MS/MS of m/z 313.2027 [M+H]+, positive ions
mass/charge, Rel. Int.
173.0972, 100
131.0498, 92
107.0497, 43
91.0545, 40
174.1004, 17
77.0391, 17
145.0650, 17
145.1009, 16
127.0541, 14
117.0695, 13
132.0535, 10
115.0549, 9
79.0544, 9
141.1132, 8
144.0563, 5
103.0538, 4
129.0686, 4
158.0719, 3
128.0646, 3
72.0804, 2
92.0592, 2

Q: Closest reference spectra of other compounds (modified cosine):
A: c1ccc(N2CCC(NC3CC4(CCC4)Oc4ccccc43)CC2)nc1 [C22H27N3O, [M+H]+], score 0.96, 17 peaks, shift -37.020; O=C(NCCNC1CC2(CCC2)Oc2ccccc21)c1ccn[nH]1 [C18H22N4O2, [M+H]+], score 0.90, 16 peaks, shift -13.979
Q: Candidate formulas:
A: C18H24N4O (+1.3 ppm), C14H29FO6 (+1.9 ppm), C15H25FN4O2 (-2.3 ppm), C10H28N6O3S (+3.4 ppm), C18H29FOS (+10.0 ppm); 21 CHNOPSFCl formulas within 10 ppm
Q: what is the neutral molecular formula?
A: C18H24N4O
Q: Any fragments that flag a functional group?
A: 91.0545 = benzyl/tropylium; 77.0391 = phenyl
Q: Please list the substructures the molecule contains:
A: secondary amine, benzene ring
Q: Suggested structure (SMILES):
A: CC(CCn1cncn1)NC1CC2(CCC2)Oc2ccccc21
Q: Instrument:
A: Bruker timsTOF Pro 2
Q: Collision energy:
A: 20/40/60 eV combined
Q: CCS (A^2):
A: 172.4
